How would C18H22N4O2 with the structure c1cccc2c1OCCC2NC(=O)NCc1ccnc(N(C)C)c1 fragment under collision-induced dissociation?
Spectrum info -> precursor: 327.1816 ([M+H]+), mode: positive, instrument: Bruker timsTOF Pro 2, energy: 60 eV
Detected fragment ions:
	178.098 -> 100 C9H12N3O+
	136.100 -> 54 C8H12N2+
	134.048 -> 45 C7H6N2O+
	150.103 -> 44 C8H12N3+
	135.056 -> 41 C7H7N2O+
	163.075 -> 39
	105.070 -> 32 C8H9+
	176.082 -> 29 C9H10N3O+
	123.092 -> 19 C7H11N2+
	162.067 -> 17 C8H8N3O+
	121.076 -> 11 C7H9N2+
	94.065 -> 11 C6H8N+
	107.060 -> 10 C6H7N2+
	120.069 -> 10 C7H8N2+
	79.055 -> 9 C6H7+
	77.038 -> 8 C6H5+
	103.054 -> 8 C8H7+
	133.066 -> 8 C9H9O+
	80.049 -> 7 C5H6N+
	122.085 -> 7 C7H10N2+
